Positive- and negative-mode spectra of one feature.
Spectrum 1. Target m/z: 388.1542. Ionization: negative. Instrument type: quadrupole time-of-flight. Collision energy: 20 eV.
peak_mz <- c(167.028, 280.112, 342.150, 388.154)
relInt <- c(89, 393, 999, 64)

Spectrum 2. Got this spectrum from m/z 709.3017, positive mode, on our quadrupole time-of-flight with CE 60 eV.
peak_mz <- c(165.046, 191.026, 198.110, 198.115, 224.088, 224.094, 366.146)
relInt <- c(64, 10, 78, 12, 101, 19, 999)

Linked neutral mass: 343.1560 from 388.1542 as [M+HCOO]-, 343.1562 from 709.3017 as [2M+Na]+
Q: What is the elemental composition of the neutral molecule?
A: C15H25N3O4S
Q: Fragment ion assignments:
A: from the [2M+Na]+ precursor, 366.146 C15H25N3NaO4S+; 198.110 C8H17NNaO3+; 165.046 C6H10N2NaS+
Q: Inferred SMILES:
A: Cc1csc(C(C)NC(=O)NCC2(OCCO)CCOCC2)n1
